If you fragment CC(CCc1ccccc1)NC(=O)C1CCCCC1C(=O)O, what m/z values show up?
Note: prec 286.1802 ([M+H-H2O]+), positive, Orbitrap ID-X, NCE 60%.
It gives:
mz <- c(55.0539, 81.0695, 83.0851, 91.0538, 108.0804, 126.0910)
relInt <- c(9, 12, 13, 100, 7, 4)
